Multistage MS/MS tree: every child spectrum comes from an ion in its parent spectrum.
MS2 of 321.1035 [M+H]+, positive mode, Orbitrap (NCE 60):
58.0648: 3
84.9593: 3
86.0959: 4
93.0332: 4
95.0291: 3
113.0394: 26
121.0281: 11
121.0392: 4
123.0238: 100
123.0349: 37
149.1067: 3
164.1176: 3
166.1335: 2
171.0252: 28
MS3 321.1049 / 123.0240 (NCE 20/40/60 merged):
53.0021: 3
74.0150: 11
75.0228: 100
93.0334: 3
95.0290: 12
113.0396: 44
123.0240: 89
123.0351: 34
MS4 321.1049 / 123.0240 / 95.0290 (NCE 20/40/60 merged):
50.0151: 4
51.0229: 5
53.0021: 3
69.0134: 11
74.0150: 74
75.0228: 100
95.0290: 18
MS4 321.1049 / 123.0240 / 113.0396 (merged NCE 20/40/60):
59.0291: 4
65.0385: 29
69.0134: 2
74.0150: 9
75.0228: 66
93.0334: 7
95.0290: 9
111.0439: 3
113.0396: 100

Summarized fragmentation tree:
C16H15F2N2O3+, minus C9H11FN2O2 gives C7H4FO+, minus CO gives C6H4F+
Q: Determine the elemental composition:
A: C16H14F2N2O3
Q: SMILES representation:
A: C1(C)CN(C(=O)c2ccccc2OC(F)F)c2cccnc2O1
